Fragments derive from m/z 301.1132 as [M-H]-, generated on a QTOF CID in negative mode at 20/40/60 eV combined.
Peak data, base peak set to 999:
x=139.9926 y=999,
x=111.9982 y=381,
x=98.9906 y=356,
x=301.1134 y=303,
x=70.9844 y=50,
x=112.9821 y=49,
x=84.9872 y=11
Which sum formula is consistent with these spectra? C15H18N4OS. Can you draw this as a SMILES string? Cc1ccccc1C1CCN(C(=O)CSc2nnc[nH]2)C1. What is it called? 1-[3-(2-methylphenyl)pyrrolidin-1-yl]-2-(4H-1,2,4-triazol-3-ylsulfanyl)ethan-1-one.
